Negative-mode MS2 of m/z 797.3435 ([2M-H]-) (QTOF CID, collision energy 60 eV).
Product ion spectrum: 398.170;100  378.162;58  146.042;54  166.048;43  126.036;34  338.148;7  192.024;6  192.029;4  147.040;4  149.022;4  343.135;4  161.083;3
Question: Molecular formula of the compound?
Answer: C19H24F3N3O3
Question: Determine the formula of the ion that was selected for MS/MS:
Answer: C38H47F6N6O6-
Question: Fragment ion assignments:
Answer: 398.170 C19H23F3N3O3-; 166.048 C6H7F3NO-; 149.022 C6H4F3O-; 146.042 C6H6F2NO-; 126.036 C6H5FNO-
Question: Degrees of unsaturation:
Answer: 8
Question: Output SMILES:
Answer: c1(OC)ccccc1N1CCC(CNC(=O)C2CCC(C(F)(F)F)NC2=O)C1
